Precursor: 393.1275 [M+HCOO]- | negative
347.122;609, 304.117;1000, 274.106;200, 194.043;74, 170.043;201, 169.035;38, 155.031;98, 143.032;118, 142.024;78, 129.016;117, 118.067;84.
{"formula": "C18H18F2N2O3", "neutral_losses": "CH2O2 (formic acid from the adduct) to 347.122", "rdbe": "10", "smiles": "O=C(NC(CO)Cc1ccccc1)NC1COc2cc(F)cc(F)c21", "instrument": "Bruker timsTOF Pro 2", "collision_energy": "stepped 20/40/60 eV", "ccs": "191.9"}
